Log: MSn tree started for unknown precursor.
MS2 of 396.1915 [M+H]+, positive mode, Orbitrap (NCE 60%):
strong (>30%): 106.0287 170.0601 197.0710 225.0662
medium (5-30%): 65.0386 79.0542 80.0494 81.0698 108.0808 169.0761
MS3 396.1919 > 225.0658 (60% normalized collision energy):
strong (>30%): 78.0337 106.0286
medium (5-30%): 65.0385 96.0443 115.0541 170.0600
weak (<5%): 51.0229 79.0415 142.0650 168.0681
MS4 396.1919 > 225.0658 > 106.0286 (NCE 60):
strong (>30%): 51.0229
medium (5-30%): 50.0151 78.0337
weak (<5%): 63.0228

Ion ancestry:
C22H26N3O4+ -(C9H17NO2)-> C13H9N2O2+ -(C7H5NO)-> C6H4NO+
Q: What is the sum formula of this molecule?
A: C22H25N3O4
Q: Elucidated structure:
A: c1ccc(C(=O)NC2CC(OCC)C23CCCO3)cc1NC(=O)c1cccnc1
